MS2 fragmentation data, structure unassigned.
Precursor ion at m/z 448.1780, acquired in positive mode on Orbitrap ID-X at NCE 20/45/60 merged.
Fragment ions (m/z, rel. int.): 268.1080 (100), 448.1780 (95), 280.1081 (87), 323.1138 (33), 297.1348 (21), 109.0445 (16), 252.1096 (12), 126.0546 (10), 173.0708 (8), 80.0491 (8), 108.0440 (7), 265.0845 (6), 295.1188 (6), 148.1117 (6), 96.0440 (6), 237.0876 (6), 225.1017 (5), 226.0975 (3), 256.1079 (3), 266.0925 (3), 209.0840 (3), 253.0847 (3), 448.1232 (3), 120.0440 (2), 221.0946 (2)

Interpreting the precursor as [M+H]+ gives M = 448.1780 - 1.0073, i.e. 447.1707 Da.
Formula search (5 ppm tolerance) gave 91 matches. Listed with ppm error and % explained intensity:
C24H22FN5O3 +0.1 ppm, 98%
C21H26ClF4N3O +1.5 ppm, 95%
C19H25F4N5OS -1.9 ppm, 97%
C19H23ClFN9O +2.0 ppm, 97%
Fragment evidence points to C24H22FN5O3; deviation +0.1 ppm, 16 rings plus double bonds.
Major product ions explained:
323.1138 C17H15N4O3+, loss of C7H8FN
297.1348 C16H17N4O2+, loss of C8H6FNO
295.1188 C16H15N4O2+, loss of C8H8FNO
280.1081 C16H14N3O2+, loss of C8H9FN2O
268.1080 C15H14N3O2+, loss of C9H9FN2O
226.0975 C13H12N3O+, loss of C11H11FN2O2
173.0708 C10H9N2O+, loss of C14H14FN3O2
109.0445 C7H6F+, loss of C17H17N5O3; fluorobenzyl
96.0440 C5H6NO+, loss of C19H17FN4O2
Conclusion: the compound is c1(OC)ccc(-c2cc3nc4c(c(=O)n3[nH]2)CN(C(=O)NCc2cccc(F)c2)CC4)cc1, formula C24H22FN5O3.
